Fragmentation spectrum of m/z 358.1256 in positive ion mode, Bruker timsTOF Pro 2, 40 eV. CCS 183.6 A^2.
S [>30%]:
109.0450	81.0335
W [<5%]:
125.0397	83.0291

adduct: [M+H]+
formula: C20H17F2NO3
fragments: 109.0450 C7H6F+; 81.0335 C5H5O+
smiles: O=C(COc1ccc(F)cc1)N(Cc1ccc(F)cc1)Cc1ccco1
name: 2-(4-fluorophenoxy)-N-[(4-fluorophenyl)methyl]-N-[(furan-2-yl)methyl]acetamide
